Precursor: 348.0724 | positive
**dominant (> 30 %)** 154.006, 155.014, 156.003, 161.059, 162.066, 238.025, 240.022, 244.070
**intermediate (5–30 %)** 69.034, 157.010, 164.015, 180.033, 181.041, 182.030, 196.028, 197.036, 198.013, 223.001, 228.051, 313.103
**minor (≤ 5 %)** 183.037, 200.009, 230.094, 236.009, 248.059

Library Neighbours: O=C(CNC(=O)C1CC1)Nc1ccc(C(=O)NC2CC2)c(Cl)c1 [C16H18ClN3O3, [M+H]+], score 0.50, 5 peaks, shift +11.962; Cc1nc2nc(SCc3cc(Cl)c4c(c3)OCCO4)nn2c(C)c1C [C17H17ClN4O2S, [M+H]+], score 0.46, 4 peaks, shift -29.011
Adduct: [M+H]+
Neutral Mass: 347.0648
Candidate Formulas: C14H13ClF3N3O2 (+0.8 ppm), C10H15F2NO10 (-3.7 ppm), C9H11ClF5N7 (-9.6 ppm), C11H15FN5O3PS (+9.8 ppm); 96 CHNOPSFCl formulas within 10 ppm
Formula: C14H13ClF3N3O2
Smiles: FC(F)(F)COc1cc(Cl)ccc1NCc1noc(C2CC2)n1
Instrument: Bruker timsTOF Pro 2
Collision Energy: 40 eV
Ccs: 176.8
